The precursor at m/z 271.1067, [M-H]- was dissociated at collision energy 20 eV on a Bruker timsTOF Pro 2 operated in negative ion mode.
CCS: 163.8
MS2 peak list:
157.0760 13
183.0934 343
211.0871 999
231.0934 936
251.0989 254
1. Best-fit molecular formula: C13H15F3N2O
2. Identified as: 4,4,4-trifluoro-N-(1,2,3,4-tetrahydroquinolin-6-yl)butanamide
3. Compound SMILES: O=C(CCC(F)(F)F)Nc1ccc2c(c1)CCCN2
